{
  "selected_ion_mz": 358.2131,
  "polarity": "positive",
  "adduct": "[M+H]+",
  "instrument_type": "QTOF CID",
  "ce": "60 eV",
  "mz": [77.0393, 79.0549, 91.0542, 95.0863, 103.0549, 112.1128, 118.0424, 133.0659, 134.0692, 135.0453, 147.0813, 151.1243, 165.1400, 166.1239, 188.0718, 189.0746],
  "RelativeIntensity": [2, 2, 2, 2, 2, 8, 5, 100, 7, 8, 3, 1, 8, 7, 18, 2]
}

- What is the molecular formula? C20H27N3O3
- For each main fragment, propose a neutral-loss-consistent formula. 188.0718 C11H10NO2+, 165.1400 C10H17N2+, 133.0659 C9H9O+
- Connectivity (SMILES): c1nc(CCC(=O)N2CCCC(C)C2CN)oc1-c1ccc(OC)cc1
